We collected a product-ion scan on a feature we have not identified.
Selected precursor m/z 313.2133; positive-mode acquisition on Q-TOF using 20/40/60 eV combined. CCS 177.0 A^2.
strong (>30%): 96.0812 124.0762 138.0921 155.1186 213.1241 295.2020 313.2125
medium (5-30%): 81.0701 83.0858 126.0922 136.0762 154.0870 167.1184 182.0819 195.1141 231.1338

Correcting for [M+H]+, the parent compound comes out at 313.2133 - 1.0073 = 312.2060 Da.
Formula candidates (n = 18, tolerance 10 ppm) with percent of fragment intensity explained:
C17H24N6 -0.7 ppm, 60%
C16H28N2O4 +3.6 ppm, 100%
C14H25FN6O -4.4 ppm, 60%
C9H25FN8O3 +8.5 ppm, 43%
C15H31F2O2P +9.8 ppm, 47%
In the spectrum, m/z 295.2020 is attributed to C16H27N2O3+ from C16H28N2O4, which C17H24N6 cannot reproduce.
Chosen: C16H28N2O4. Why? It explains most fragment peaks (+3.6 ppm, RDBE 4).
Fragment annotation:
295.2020 C16H27N2O3+, loss of water (H2O)
231.1338 C10H19N2O4+, loss of C6H10
213.1241 C10H17N2O3+, loss of C6H12O
155.1186 C8H15N2O+, loss of C8H14O3
138.0921 C8H12NO+, loss of C8H17NO3
124.0762 C7H10NO+, loss of C9H19NO3
96.0812 C6H10N+, loss of C10H19NO4
Substructure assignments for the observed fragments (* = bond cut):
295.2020 *C1(CC(=O)NC)CCCN(C(=O)COCC2CCCC2)C1
231.1338 *OCC(=O)N1CCCC(O)(CC(=O)NC)C1
213.1241 *CC(=O)N1CCCC(O)(CC(=O)NC)C1
155.1186 *N1CCCC(*)(CC(=O)NC)C1
The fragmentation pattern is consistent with CNC(=O)CC1(O)CCCN(C(=O)COCC2CCCC2)C1, formula C16H28N2O4.
